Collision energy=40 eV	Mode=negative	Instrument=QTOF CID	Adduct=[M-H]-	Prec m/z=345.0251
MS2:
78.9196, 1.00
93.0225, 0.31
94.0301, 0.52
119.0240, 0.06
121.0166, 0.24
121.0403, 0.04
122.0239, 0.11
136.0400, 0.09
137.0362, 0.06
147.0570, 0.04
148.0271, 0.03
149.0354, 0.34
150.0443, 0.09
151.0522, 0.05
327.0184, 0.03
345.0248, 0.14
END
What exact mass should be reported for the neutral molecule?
346.0317
Identify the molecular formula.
C16H15BrN2O2
Determine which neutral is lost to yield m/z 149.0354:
C9H9Br
List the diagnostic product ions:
78.9196 = bromide
Give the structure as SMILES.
c1cc(CC2CN(C(=O)c3cccnc3O)C2)ccc1Br
